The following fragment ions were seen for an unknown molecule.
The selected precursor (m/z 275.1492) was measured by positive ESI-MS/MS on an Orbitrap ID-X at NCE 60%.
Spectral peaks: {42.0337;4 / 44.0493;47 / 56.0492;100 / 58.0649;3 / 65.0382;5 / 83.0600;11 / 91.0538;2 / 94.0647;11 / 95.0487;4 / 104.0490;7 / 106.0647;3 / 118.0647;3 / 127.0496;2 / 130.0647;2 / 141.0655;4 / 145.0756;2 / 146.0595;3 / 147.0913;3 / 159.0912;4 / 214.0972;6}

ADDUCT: [M+H]+
FORMULA: C14H18N4O2
GROUPS: amide, secondary amine, benzene ring, pyrazole
SMILES: CNCC(=O)Nc1c(C)n(C)n(-c2ccccc2)c1=O
